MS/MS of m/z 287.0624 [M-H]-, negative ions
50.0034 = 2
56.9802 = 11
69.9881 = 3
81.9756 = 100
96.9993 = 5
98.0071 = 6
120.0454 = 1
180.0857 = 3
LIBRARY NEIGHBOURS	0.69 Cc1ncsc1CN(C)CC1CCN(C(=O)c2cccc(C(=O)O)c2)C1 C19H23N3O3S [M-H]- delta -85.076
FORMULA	C12H17ClN2O2S
FRAGMENTS	98.0071 C4H4NS-, 96.9993 C4H3NS-, 81.9756 C3NS-
SMILES	C1CN(Cc2ncc(Cl)s2)CCC1(CC)C(=O)O
INSTRUMENT	Orbitrap ID-X
COLLISION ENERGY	NCE 60
